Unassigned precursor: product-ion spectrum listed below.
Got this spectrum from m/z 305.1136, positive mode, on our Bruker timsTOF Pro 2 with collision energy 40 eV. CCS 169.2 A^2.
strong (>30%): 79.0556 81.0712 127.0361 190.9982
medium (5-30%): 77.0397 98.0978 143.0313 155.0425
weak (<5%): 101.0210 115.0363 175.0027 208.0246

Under [M+H]+, neutral M equals 305.1136 - 1.0073 = 304.1063 Da.
50 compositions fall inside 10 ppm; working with C13H18F2N2O2S (+2.0 ppm; RDBE 5).
Annotated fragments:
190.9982 C7H5F2O2S+, loss of C6H14N2
175.0027 C7H5F2OS+, loss of C6H14N2O
127.0361 C7H5F2+, loss of C6H14N2O2S
115.0363 C6H5F2+, loss of C7H14N2O2S
98.0978 C6H12N+, loss of C7H7F2NO2S
81.0712 C6H9+, loss of C7H10F2N2O2S
Identified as N-(4-aminocyclohexyl)-2,5-difluoro-4-methylbenzene-1-sulfonamide (C13H18F2N2O2S); SMILES: Cc1cc(F)c(S(=O)(=O)NC2CCC(N)CC2)cc1F
